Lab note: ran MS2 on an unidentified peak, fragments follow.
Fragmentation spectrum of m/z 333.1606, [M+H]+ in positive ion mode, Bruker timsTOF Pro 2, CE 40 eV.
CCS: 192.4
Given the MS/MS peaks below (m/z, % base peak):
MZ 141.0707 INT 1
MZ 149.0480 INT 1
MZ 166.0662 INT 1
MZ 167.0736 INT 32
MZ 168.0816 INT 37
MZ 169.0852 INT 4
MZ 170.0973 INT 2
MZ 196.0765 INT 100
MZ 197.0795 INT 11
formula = C21H20N2O2
smiles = COc1ccc(C)cc1NC(=O)c1cccc(-c2ccccn2)c1C
